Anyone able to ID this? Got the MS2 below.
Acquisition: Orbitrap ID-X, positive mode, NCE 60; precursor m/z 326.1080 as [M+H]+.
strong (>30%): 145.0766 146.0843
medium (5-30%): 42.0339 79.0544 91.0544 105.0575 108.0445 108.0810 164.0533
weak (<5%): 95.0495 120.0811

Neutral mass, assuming [M+H]+: 326.1080 - 1.0073 = 325.1007 Da.
Candidate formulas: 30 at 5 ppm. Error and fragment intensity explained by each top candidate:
C13H16FN5O2S -0.5 ppm, 100%
C14H20N3O2PS -2.0 ppm, 100%
C15H20ClN3OS -2.6 ppm, 100%
C16H15N5OS +3.1 ppm, 100%
C12H15N5O6 -4.6 ppm, 94%
Coverage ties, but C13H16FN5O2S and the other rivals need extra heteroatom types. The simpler C16H15N5OS is right (+3.1 ppm; RDBE 12).
Assigned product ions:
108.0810 C7H10N+, loss of C9H6N4OS
105.0575 C7H7N+, loss of C9H9N4OS
91.0544 C7H7+, loss of C9H9N5OS
79.0544 C6H7+, loss of C10H9N5OS
42.0339 C2H4N+, loss of C14H12N4OS
Confirmed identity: N,N-dimethyl-3-[3-(2-methylfuran-3-yl)-[1,2,4]triazolo[3,4-b][1,3,4]thiadiazol-6-yl]aniline, C16H15N5OS, o1ccc(-c2nnc3sc(-c4cccc(N(C)C)c4)nn23)c1C
